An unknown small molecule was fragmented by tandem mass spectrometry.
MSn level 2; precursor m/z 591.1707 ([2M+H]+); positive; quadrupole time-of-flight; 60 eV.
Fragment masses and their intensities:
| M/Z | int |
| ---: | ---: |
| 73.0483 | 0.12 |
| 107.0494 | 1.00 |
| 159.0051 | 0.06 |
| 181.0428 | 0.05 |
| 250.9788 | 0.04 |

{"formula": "C15H12F3NO2", "groups": "amide, phenol, benzene ring, aryl fluoride", "smiles": "CN(Cc1cccc(O)c1)C(=O)c1ccc(F)c(F)c1F"}
